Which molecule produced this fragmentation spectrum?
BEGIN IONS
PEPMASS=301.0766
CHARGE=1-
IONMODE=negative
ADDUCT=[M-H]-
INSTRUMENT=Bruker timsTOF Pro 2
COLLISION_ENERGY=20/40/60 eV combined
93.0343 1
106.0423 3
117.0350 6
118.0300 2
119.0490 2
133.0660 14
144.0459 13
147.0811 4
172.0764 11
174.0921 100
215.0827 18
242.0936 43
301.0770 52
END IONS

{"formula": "C14H14N4O2S", "smiles": "CC(c1cc2ccccc2o1)N(C)C(=O)Nc1nncs1"}
